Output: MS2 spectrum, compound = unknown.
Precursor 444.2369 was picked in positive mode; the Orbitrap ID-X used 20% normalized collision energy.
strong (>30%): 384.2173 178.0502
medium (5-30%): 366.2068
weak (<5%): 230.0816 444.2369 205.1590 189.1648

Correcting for [M+H]+, the parent compound comes out at 444.2369 - 1.0073 = 443.2296 Da.
Mass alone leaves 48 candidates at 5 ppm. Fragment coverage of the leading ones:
C25H33NO6 -2.6 ppm, 100%
C21H29N7O4 +3.4 ppm, 100%
C19H31F2N7OS +3.9 ppm, 100%
C21H29N7O4 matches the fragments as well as C25H33NO6; still, the formula is C25H33NO6 (-2.6 ppm, RDBE 10).
The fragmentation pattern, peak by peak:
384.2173 C23H30NO4+, loss of acetic acid (C2H4O2)
366.2068 C23H28NO3+, loss of C2H6O3
178.0502 C9H8NO3+, loss of C16H26O3
Top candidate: Stachyin A, C25H33NO6, SMILES CC1CCC2C(C)(C)C(O)C(OC(C)=O)CC2(C)C12Cc1c(O)cc3c(c1O2)CNC3=O
Superclass/class: Isoindoles and derivatives / Isoindoles
